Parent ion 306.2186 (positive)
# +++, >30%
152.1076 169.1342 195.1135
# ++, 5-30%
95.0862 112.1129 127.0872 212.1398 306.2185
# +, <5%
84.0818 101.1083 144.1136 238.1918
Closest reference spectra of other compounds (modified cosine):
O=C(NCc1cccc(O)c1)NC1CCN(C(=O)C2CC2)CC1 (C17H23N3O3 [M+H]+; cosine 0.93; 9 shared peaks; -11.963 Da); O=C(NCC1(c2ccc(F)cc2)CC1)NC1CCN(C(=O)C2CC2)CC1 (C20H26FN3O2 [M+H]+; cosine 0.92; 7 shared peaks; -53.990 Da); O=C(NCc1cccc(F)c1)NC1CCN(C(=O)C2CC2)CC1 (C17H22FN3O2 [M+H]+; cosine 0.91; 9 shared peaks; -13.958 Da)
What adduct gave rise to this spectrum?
[M+H]+
neutral_monoisotopic_mass:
305.2103
Provide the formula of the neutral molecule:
C17H27N3O2
Calculated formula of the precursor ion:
C17H28N3O2+
Characteristic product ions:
84.0818 = tetrahydropyridinium (piperidine type)
Connectivity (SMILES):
O=C(NCC1=CCCCC1)NC1CCN(C(=O)C2CC2)CC1
Which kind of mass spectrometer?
Bruker timsTOF Pro 2
Collision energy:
20 eV
Collision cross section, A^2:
176.1
